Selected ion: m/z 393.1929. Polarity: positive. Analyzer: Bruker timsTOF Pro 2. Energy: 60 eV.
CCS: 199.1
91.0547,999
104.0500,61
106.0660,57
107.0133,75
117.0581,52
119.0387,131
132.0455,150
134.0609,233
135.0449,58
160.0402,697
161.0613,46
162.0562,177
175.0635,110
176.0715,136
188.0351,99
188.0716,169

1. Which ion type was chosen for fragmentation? [M+H]+
2. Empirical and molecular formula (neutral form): C22H24N4O3
3. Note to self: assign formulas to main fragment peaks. 135.0449 C8H7O2+, 117.0581 C8H7N+, 107.0133 C6H3O2+, 91.0547 C7H7+
4. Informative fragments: 91.0547 = benzyl/tropylium
5. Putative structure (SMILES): CCC(Cc1ccccc1)NC(=O)c1nnn(-c2ccc3c(c2)OCCO3)c1C
